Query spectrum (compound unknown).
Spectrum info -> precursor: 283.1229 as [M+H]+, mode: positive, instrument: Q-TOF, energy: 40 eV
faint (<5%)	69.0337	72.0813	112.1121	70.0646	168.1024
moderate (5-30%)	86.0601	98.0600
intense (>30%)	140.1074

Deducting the [M+H]+ adduct from the precursor gives 283.1229 - 1.0073 = 282.1156 Da.
formula_candidates=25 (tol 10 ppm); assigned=C12H18N4O2S; error=+2.0 ppm; rdbe=6
Observed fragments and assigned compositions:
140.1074 C8H14NO+, loss of C4H5N3OS
98.0600 C5H8NO+, loss of C7H11N3OS
86.0601 C4H8NO+, loss of C8H11N3OS
72.0813 C4H10N+, loss of C8H9N3O2S; valine immonium
69.0337 C4H5O+, loss of C8H14N4OS
Fragments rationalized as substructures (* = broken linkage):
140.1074 *C(C(C)C)N1CCCC1=O
86.0601 *N1CCCC1=O
69.0337 *CCCC(*)=O
The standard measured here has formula C12H18N4O2S and structure C1(=O)CCCN1C(C(=O)Nc1nc(C)ns1)C(C)C.
